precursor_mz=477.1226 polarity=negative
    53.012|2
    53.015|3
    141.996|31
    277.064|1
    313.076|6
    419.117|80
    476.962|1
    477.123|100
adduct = [M-H]-
formula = C24H22N4O5S
fragments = 419.117 C22H19N4O3S-, 313.076 C15H13N4O2S-
class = Azoles / Pyrazoles
smiles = O=C(O)COc1cccc(CN(Cc2ccc(-n3cccn3)cc2)S(=O)(=O)c2cccnc2)c1
name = Taprenepag
instrument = Orbitrap ID-X
collision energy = NCE 20%
